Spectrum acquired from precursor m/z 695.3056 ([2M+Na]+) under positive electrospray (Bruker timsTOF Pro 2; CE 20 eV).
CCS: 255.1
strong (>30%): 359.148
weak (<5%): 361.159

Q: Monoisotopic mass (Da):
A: 336.1586
Q: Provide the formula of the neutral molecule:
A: C19H20N4O2
Q: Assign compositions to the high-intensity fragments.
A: 359.148 C19H20N4NaO2+
